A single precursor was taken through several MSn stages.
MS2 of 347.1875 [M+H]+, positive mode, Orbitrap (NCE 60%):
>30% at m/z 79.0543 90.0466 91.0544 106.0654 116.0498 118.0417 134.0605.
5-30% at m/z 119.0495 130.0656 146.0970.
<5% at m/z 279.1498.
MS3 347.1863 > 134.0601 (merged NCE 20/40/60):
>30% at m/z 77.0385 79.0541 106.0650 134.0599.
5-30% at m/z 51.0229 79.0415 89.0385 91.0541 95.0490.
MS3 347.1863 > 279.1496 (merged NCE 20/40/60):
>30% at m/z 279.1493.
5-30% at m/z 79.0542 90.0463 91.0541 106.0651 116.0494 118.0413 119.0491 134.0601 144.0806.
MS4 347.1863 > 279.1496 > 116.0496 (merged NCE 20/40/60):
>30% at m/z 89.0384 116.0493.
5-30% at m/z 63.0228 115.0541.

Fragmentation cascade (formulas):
C21H23N4O+ -(C13H15N3)-> C8H8NO+
C21H23N4O+ -(C3H4N2)-> C18H19N2O+ -(C10H13NO)-> C8H6N+
FORMULA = C21H22N4O
SMILES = CC(C)c1ccc(C=NNC(=O)c2cccc(Cn3cccn3)c2)cc1
